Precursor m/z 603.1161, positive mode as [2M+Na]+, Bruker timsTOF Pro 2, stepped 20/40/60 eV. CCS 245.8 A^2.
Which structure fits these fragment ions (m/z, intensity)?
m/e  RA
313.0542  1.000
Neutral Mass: 290.0638
Formula: C13H11FN4OS
